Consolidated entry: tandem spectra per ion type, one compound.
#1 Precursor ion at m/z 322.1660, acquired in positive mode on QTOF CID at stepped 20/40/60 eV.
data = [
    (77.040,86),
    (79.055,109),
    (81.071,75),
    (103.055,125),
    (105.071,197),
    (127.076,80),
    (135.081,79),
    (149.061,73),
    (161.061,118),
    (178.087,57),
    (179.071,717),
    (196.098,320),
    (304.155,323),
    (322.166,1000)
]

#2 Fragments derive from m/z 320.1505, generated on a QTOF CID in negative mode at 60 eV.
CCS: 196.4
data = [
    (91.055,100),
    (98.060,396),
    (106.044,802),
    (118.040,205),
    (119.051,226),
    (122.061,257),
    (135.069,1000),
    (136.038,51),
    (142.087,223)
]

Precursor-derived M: 321.1587 from 322.1660 as [M+H]+; 321.1578 from 320.1505 as [M-H]-.
What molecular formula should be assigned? C17H23NO5. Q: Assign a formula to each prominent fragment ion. from the [M+H]+ precursor, 304.155 C17H22NO4+; 196.098 C10H14NO3+; 179.071 C10H11O3+; 105.071 C8H9+; 103.055 C8H7+. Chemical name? 3-methoxy-4-{2-[(2-methyloxan-4-yl)formamido]ethyl}benzoic acid. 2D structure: C1(C)CC(C(=O)NCCc2ccc(C(=O)O)cc2OC)CCO1.
